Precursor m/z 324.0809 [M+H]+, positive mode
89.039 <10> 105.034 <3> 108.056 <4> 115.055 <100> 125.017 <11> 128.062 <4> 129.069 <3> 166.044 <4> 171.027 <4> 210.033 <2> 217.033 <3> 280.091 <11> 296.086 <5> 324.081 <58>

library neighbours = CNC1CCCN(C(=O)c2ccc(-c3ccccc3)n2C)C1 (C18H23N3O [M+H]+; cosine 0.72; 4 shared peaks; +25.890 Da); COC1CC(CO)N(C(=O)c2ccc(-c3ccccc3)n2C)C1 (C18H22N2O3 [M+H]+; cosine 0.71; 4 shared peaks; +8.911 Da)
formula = C17H13N3O2S
precursor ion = C17H14N3O2S+
fragments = 296.086 C16H14N3OS+; 280.091 C16H14N3S+; 166.044 C7H8N3S+; 115.055 C9H7+
groups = ester; benzene ring; pyrazole; thiazole; alkyne
smiles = c1c(-c2ncc(C(=O)OCC#Cc3ccccc3)s2)cnn1C
instrument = Bruker timsTOF Pro 2
collision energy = stepped 20/40/60 eV
ccs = 188.9
